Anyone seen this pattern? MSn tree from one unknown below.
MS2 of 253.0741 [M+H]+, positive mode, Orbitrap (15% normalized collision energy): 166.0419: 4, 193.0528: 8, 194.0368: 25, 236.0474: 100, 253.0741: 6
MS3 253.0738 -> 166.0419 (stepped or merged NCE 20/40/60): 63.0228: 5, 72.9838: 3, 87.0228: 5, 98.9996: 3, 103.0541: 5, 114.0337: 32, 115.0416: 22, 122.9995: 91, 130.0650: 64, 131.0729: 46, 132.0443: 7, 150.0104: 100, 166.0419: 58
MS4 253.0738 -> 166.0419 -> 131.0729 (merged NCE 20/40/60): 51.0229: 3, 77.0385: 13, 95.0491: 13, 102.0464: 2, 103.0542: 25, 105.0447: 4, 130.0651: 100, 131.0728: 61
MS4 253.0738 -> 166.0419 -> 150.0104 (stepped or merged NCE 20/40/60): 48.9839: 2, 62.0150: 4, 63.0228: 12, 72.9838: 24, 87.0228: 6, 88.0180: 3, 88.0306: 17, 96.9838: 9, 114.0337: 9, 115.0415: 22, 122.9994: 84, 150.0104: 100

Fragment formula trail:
C12H14ClN2O2+ -(C3H5NO2)-> C9H9ClN+ -(Cl)-> C9H9N+
C12H14ClN2O2+ -(C3H5NO2)-> C9H9ClN+ -(CH4)-> C8H5ClN+
1. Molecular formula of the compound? C12H13ClN2O2
2. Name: methyl 2-amino-3-(7-chloro-1H-indol-3-yl)propanoate
3. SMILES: COC(=O)C(N)Cc1c[nH]c2c(Cl)cccc12
